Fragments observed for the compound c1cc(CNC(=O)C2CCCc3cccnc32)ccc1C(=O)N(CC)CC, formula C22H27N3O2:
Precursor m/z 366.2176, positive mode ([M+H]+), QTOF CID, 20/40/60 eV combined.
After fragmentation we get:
high (30-100%): 132.0812 [C9H10N+] 366.2183 [C22H28N3O2+]. mid (5-30%): 91.0546 [C7H7+] 117.0576 [C8H7N+] 118.0416 119.0858 130.0654 [C9H8N+] 134.0604 [C8H8NO+] 160.0762 [C10H10NO+] 162.1282 [C11H16N+] 190.1232 [C12H16NO+] 207.1499 [C12H19N2O+]. low (0-5%): 89.0392 [C7H5+] 90.0467 [C7H6+] 115.0548 [C9H7+] 145.0652 [C10H9O+].
Collision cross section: 186.1
